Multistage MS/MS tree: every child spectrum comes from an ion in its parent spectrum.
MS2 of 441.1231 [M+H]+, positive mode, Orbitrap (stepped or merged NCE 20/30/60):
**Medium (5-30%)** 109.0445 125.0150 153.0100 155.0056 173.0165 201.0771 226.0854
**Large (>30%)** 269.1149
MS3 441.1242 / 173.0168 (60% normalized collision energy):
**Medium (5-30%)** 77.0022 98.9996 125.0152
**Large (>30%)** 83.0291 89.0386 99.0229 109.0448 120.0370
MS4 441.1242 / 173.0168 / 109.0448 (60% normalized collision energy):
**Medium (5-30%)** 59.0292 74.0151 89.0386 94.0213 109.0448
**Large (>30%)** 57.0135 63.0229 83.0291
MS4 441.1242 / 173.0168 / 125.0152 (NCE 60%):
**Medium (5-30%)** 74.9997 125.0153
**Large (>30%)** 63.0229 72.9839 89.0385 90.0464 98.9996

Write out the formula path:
C21H19ClFN6O2+, minus C13H12N6O gives C8H7ClFO+, minus CHClO gives C7H6F+
C21H19ClFN6O2+, minus C13H12N6O gives C8H7ClFO+, minus CHFO gives C7H6Cl+
Molecular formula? C21H18ClFN6O2. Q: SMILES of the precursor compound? Cn1nccc1Nc1nccc(-c2ccn(C(CO)c3ccc(Cl)c(F)c3)c(=O)c2)n1. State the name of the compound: Ravoxertinib.
